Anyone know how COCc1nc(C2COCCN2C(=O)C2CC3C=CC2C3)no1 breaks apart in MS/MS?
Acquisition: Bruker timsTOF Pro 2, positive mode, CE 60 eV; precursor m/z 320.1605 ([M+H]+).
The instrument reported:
peaks:
  77.039: 22  # C6H5+
  79.054: 2  # C6H7+
  86.061: 100  # C4H8NO+
  91.055: 20  # C7H7+
  93.070: 19  # C7H9+
CCS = 175.6
